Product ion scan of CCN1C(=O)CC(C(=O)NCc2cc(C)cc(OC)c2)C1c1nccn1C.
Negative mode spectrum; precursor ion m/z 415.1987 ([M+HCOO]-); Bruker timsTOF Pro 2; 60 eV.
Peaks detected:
5-30% | 120.0577 [C6H6N3-] / 121.0776 [C7H9N2-] / 201.0780 [C10H9N4O-]
>30% | 81.0460 [C4H5N2-] / 96.0092 [C4H2NO2-] / 106.0536 [C6H6N2-] / 134.0617 [C8H8NO-] / 147.0560 [C8H7N2O-] / 175.0761 [C11H11O2-] / 204.0652 / 204.1032 [C12H14NO2-] / 232.0964
